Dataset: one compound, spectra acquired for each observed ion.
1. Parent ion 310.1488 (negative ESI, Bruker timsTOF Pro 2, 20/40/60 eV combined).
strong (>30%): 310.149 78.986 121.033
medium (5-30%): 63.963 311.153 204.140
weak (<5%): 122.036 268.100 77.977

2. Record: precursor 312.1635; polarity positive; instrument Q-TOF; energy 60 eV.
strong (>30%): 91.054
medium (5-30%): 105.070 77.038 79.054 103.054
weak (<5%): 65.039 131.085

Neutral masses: 311.1561 from 310.1488 as [M-H]-; 311.1562 from 312.1635 as [M+H]+.
Q: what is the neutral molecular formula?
C16H25NO3S
Fragment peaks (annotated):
from the [M-H]- precursor, 204.140 C13H18NO-; 121.033 C4H9O2S-; 78.986 CH3O2S-; 63.963 O2S-
Inferred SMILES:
CCCS(=O)(=O)CC(=O)NCC(C)(C)Cc1ccccc1
So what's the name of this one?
N-(2,2-dimethyl-3-phenylpropyl)-2-(propane-1-sulfonyl)acetamide
